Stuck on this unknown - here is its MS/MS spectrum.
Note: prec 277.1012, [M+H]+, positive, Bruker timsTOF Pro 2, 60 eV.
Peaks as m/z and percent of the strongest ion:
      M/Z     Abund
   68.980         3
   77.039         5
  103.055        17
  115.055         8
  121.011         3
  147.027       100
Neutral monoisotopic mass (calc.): 276.0932
What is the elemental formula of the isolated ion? C14H17N2O2S+
For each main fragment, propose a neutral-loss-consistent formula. 147.027 C9H7S+; 77.039 C6H5+
What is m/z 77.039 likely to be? C6H5+
m/z 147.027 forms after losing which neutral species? C5H10N2O2
Which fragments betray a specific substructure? 77.039 = phenyl
Determine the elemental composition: C14H16N2O2S
Number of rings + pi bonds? 8
Annotated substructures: amide, tertiary amine, benzene ring, morpholine, thiophene
Structure, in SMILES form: C1OCCN(Cc2csc3ccccc23)C1C(N)=O
